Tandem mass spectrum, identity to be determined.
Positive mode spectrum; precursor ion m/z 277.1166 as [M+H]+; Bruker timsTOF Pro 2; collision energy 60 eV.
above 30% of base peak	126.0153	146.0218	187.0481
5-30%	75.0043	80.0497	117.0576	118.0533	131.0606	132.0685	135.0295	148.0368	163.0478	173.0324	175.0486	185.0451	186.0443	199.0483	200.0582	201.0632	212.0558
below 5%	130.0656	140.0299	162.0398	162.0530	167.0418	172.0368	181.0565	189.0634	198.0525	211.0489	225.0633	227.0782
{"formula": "C12H15F3N2O2", "groups": "alcohol; methoxy; aniline nitrogen; pyridine; pyrrolidine; trifluoromethyl", "smiles": "COC1CC(CO)N(c2cc(C(F)(F)F)ccn2)C1"}
